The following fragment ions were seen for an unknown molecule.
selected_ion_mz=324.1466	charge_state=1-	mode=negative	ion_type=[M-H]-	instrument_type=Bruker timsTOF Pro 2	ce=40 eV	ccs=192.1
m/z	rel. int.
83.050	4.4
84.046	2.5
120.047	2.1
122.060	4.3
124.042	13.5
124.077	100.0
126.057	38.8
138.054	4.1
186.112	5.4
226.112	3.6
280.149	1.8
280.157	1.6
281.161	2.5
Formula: C16H23NO6
Smiles: Cc1oc(CN(C)C(=O)C(C)OCC2CCCO2)cc1C(=O)O
